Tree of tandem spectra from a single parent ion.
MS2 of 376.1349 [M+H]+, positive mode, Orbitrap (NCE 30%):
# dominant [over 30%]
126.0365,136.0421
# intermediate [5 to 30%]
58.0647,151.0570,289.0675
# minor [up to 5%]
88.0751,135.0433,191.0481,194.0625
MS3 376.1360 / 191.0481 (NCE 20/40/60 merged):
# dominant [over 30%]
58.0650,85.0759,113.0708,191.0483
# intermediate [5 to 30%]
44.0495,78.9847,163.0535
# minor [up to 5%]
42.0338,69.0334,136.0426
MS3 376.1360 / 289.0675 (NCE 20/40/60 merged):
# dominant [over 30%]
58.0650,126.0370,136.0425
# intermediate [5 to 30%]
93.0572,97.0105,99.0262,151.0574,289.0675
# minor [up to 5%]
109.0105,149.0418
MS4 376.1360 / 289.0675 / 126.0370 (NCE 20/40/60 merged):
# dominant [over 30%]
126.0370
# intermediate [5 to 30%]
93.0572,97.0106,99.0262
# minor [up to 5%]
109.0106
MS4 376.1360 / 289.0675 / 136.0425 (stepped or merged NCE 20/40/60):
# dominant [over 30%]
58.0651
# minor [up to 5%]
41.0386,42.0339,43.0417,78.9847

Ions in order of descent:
C15H26N3O4S2+, minus C9H15NOS gives C6H11N2O3S+
C15H26N3O4S2+, minus C4H9NO gives C11H17N2O3S2+, minus C5H9NO3S gives C6H8NS+
C15H26N3O4S2+, minus C4H9NO gives C11H17N2O3S2+, minus C7H7NOS gives C4H10NO2S+
Provide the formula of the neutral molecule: C15H25N3O4S2. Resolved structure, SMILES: CC(C)(NS(C)(=O)=O)C(=O)NCC(c1cccs1)N1CCOCC1.
